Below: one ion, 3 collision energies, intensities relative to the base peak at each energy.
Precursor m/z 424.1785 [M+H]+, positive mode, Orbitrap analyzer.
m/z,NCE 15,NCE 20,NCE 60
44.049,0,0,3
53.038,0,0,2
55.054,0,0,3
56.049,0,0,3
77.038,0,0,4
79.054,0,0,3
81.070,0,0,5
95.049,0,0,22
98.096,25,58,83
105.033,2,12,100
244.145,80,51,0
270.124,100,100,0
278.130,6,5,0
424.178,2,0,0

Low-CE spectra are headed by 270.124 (C15H16N3O2+); high-CE spectra are headed by 105.033 (C7H5O+).
fragments	270.124 C15H16N3O2+; 244.145 C14H18N3O+; 105.033 C7H5O+; 98.096 C6H12N+; 95.049 C6H7O+
formula	C22H22FN5O3
smiles	NC(=O)c1cc(NC(=O)N2CCCCCC2c2noc(-c3ccccc3)n2)ccc1F
